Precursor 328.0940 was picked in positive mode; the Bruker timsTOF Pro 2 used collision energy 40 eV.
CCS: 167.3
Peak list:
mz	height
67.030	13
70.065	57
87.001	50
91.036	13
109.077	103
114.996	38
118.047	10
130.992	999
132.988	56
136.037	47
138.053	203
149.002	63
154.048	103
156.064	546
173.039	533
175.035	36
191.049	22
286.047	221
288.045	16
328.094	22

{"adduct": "[M+H]+", "neutral_mass": "327.0864", "precursor_ion": "C11H17F3N3O3S+", "neutral_losses": "C3H6 (propene) to 286.047", "diagnostic_ions": "70.065 = pyrrolinium (proline/pyrrolidine immonium)", "formula": "C11H16F3N3O3S", "smiles": "CC(C)n1cnc(S(=O)(=O)N2CCC(O)(C(F)(F)F)C2)c1"}
